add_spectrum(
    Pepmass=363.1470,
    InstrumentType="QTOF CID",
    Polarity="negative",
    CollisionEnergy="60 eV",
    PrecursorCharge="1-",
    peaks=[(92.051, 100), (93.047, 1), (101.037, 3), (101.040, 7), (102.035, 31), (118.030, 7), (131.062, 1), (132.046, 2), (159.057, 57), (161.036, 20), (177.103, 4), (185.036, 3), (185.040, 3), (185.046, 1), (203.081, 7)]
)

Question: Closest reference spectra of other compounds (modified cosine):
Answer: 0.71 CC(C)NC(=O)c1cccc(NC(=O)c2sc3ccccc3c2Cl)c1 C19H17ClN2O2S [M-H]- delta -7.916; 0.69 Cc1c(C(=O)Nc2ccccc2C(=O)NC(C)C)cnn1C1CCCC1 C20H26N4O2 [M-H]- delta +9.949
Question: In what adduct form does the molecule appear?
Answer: [M-H]-
Question: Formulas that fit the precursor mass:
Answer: C15H23F3N4OS (-0.5 ppm), C20H20N4O3 (+2.0 ppm), C11H27Cl2FN6O2 (-3.8 ppm), C20H25FO3S (+9.4 ppm); 83 CHNOPSFCl formulas within 10 ppm
Question: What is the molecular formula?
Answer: C20H20N4O3
Question: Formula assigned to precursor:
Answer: C20H19N4O3-
Question: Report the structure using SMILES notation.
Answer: CCCNC(=O)c1ccccc1NC(=O)Cc1n[nH]c(=O)c2ccccc12
Question: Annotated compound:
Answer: 2-[2-(4-oxo-3,4-dihydrophthalazin-1-yl)acetamido]-N-propylbenzamide
